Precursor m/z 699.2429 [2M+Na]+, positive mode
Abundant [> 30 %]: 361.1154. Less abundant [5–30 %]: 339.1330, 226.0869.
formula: C19H18N2O4
fragments: 361.1154 C19H18N2NaO4+, 226.0869 C14H12NO2+
smiles: COCc1cc(C(=O)N(C)c2ccccc2Oc2ccccc2)no1
name: 5-(methoxymethyl)-N-methyl-N-(2-phenoxyphenyl)-1,2-oxazole-3-carboxamide
instrument: Bruker timsTOF Pro 2
collision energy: 40 eV
ccs: 266.2
